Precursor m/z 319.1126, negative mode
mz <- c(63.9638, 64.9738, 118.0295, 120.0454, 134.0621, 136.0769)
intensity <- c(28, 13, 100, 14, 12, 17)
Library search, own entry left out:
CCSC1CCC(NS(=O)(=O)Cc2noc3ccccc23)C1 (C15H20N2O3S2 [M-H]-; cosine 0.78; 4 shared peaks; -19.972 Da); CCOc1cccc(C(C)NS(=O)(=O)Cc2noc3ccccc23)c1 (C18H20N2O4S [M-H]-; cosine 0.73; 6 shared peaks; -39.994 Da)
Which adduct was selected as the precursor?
[M-H]-
Neutral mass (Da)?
320.1195
Formulas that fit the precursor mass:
C16H20N2O3S (+1.3 ppm), C19H16F4 (+3.3 ppm), C21H17FO2 (-4.3 ppm); 53 CHNOPSFCl formulas within 10 ppm
Which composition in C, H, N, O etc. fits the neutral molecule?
C16H20N2O3S
Can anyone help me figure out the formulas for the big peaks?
120.0454 C7H6NO-; 63.9638 O2S-
Can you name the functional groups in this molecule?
phenol, aniline nitrogen, sulfonamide, benzene ring
Which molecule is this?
3-(dimethylamino)-N-[(4-hydroxyphenyl)methyl]-4-methylbenzene-1-sulfonamide
Please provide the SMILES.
Cc1ccc(S(=O)(=O)NCc2ccc(O)cc2)cc1N(C)C
Which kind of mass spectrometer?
Bruker timsTOF Pro 2
CE:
60 eV
CCS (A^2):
180.2
